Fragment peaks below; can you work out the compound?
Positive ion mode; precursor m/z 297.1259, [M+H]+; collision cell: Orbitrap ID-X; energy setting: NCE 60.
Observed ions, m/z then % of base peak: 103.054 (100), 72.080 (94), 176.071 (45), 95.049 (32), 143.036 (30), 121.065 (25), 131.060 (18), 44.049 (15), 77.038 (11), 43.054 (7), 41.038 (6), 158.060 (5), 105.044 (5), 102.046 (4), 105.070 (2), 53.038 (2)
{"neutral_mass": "296.1195", "precursor_ion": "C14H21N2O3S+", "diagnostic_ions": "77.038 = phenyl", "formula": "C14H20N2O3S", "groups": "amide; sulfonamide; benzene ring", "smiles": "O=S(=O)(c1ccc(C=C)cc1)N(CCC)CC(=O)NC"}
